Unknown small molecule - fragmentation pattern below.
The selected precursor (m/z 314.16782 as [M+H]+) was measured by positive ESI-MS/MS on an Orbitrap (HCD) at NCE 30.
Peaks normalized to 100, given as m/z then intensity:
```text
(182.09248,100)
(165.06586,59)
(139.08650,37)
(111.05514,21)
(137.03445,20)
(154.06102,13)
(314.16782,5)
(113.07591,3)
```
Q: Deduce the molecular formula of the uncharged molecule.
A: C15H21F2N3O2
Q: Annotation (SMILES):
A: CCOc1cccc(NC(=O)NC2(C)CCC(F)(F)CC2)n1
